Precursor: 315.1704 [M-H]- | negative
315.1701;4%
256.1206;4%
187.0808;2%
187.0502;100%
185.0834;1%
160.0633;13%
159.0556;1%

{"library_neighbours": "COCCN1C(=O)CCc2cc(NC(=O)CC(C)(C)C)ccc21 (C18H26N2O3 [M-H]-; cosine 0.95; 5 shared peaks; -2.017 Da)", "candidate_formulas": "C8H22F2N8O3 (-2.0 ppm), C18H27ClF2 (+2.3 ppm), C18H24N2O3 (-3.2 ppm); 13 CHNOPSFCl formulas within 5 ppm", "formula": "C18H24N2O3", "fragments": "256.1206 C15H16N2O2-, 187.0502 C10H7N2O2-, 160.0633 C9H8N2O-", "groups": "amide, lactam, methoxy, benzene ring", "name": "N-[1-(2-METHOXYETHYL)-2-OXO-1,2,3,4-TETRAHYDROQUINOLIN-6-YL]CYCLOPENTANECARBOXAMIDE", "smiles": "COCCN1C(=O)CCc2cc(NC(=O)C3CCCC3)ccc21", "instrument": "Orbitrap ID-X", "collision_energy": "NCE 60"}
